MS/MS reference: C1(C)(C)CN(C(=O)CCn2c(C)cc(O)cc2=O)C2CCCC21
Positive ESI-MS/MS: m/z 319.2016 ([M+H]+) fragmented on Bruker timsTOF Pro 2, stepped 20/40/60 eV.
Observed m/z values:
s [> 30 %] at m/z 180.0665 [C9H10NO3+],194.1551 [C12H20NO+].
m [5–30 %] at m/z 126.0559 [C6H8NO2+],138.1288 [C9H16N+],319.2021 [C18H27N2O3+].
w [≤ 5 %] at m/z 81.0708 [C6H9+],84.0453 [C4H6NO+],140.1443 [C9H18N+].
